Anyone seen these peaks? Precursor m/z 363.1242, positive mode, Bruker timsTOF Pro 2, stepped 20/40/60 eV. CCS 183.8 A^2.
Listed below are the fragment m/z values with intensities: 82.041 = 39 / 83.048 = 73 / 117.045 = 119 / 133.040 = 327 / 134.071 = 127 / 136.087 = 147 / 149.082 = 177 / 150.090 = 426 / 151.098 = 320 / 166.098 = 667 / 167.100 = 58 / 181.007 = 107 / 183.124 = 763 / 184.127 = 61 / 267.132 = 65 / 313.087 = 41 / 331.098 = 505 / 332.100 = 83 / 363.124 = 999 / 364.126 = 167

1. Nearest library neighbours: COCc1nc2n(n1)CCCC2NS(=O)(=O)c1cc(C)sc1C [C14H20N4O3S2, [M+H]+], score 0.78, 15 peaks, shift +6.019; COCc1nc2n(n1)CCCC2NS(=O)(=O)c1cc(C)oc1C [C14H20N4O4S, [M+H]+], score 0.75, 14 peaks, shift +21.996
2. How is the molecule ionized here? [M+H]+
3. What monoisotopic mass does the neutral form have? 362.1161
4. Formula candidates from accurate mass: C17H19ClF4N2 (-1.0 ppm), C15H18N6O3S (+2.2 ppm), C14H20ClFN4O4 (+3.3 ppm); 111 CHNOPSFCl formulas within 10 ppm
5. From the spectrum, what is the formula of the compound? C15H18N6O3S
6. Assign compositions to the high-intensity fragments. 331.098 C14H15N6O2S+; 183.124 C8H15N4O+; 166.098 C8H12N3O+; 151.098 C7H11N4+; 133.040 C7H5N2O+
7. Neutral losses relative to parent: CH4O (methanol) to 331.098
8. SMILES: COCc1nc2n(n1)CCCC2NS(=O)(=O)c1c[nH]c2ncccc12
